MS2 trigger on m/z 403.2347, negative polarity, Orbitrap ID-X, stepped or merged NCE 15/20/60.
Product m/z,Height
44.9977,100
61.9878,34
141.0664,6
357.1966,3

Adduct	[M+HCOO]-
Neutral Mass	358.2369
Formula	C20H30N4O2
Smiles	CNC(=O)CN1CCC(NC(=O)N2CCC(c3ccccc3)CC2)CC1
